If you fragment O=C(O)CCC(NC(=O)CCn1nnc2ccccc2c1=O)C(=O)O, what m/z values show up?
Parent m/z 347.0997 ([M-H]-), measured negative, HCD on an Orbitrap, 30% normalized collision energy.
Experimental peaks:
70.0291:4 71.0131:14 112.0759:7 118.0289:5 128.0343:10 138.0549:9 146.0348:100 156.0653:24 182.0444:32 200.0549:45
